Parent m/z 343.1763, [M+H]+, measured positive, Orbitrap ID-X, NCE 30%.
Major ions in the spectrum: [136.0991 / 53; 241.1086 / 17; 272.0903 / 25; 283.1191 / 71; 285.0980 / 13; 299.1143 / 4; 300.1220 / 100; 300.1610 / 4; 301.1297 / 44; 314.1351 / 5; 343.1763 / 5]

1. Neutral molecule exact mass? 342.1692
2. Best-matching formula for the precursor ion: C18H23N4O3+
3. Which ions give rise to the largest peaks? 301.1297 C15H17N4O3+, 300.1220 C15H16N4O3+, 299.1143 C15H15N4O3+, 285.0980 C14H13N4O3+, 283.1191 C15H15N4O2+, 272.0903 C13H12N4O3+, 241.1086 C13H13N4O+, 136.0991 C8H12N2+
4. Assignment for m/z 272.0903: C13H12N4O3+
5. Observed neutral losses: C3H6 (propene) to 301.1297
6. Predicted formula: C18H22N4O3
7. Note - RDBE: 10
8. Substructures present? ester, amide, methoxy, aniline nitrogen, benzene ring
9. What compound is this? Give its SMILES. CCN(c1ccc(NC(=O)c2cnc(C(=O)OC)cn2)cc1)C(C)C
